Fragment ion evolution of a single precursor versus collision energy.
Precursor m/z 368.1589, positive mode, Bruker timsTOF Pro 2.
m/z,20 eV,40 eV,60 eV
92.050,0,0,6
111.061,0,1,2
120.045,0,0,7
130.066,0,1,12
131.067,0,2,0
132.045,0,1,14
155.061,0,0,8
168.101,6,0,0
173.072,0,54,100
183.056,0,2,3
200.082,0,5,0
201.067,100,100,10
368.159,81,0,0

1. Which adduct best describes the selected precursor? [M+H]+
2. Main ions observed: 201.067 C11H9N2O2+
3. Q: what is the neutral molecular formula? C18H20F3N3O2
4. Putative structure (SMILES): FC(F)(F)C1CCCC(NC(=O)CCc2nc3ccccc3c(=O)[nH]2)C1
